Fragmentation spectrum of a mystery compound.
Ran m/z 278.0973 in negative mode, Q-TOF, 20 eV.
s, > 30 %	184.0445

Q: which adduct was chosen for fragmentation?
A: [M-H]-
Q: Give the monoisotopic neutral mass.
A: 279.1041
Q: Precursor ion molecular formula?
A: C13H16N3O2S-
Q: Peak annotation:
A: 184.0445 C8H10NO2S-
Q: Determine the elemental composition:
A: C13H17N3O2S
Q: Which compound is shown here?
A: 2-ethyl-N-[1-(1H-pyrazol-3-yl)ethyl]benzene-1-sulfonamide
Q: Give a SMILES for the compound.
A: CCc1ccccc1S(=O)(=O)NC(C)c1cc[nH]n1
